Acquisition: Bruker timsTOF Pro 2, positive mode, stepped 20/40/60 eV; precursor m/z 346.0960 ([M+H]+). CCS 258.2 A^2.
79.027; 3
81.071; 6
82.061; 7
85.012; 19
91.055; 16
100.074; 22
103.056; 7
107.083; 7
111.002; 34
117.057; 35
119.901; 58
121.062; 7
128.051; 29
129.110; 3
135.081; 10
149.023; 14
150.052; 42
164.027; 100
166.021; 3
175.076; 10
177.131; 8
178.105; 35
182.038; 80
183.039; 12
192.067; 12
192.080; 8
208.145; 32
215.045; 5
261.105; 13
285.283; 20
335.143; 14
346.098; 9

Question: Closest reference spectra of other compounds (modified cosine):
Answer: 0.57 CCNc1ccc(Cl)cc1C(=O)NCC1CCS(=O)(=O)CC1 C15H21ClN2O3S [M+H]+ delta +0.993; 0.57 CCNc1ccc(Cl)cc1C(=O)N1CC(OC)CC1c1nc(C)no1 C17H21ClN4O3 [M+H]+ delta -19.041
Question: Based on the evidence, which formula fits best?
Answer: C17H16ClN3O3
Question: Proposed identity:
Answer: 5-[4-(4-chlorophenyl)oxan-4-yl]-3-(5-methyl-1,3-oxazol-4-yl)-1,2,4-oxadiazole
Question: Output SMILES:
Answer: Cc1ocnc1-c1noc(C2(c3ccc(Cl)cc3)CCOCC2)n1
